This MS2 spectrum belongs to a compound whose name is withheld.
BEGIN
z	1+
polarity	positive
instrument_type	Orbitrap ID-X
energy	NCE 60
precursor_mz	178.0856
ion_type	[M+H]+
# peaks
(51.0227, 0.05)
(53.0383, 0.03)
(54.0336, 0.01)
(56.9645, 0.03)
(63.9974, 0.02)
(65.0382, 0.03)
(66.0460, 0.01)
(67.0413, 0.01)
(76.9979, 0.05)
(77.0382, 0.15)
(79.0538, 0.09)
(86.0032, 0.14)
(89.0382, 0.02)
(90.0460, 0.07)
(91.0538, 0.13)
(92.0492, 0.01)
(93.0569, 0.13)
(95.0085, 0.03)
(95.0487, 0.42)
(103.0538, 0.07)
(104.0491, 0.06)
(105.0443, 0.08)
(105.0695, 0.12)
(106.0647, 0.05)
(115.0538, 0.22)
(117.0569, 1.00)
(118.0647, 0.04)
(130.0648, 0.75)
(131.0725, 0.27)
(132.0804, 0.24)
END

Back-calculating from [M+H]+, 178.0856 - 1.0073 yields a neutral mass of 177.0783 Da.
Formula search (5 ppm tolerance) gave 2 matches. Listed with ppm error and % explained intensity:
C5H12ClN5 +1.1 ppm, 1%
C10H11NO2 -3.7 ppm, 92%
Peak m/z 117.0569 is consistent with C8H7N+, a subformula of C10H11NO2 but not of C5H12ClN5.
Selected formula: C10H11NO2 (error -3.7 ppm, RDBE 6).
Subformula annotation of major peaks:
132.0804 C9H10N+, loss of formic acid (or H2O + CO) (CH2O2)
131.0725 C9H9N+, loss of CH3O2
130.0648 C9H8N+, loss of CH4O2
117.0569 C8H7N+, loss of C2H5O2
115.0538 C9H7+, loss of CH5NO2
93.0569 C6H7N+, loss of C4H5O2
77.0382 C6H5+, loss of C4H7NO2; phenyl
Structural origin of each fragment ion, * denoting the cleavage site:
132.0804 *C1(Nc2ccccc2)CC1
131.0725 *C1(Nc2ccccc2)CC1
130.0648 *C1(Nc2ccccc2)CC1
93.0569 *Nc1ccccc1
Confirmed: c1cccc(NC2(C(=O)O)CC2)c1 (C10H11NO2).
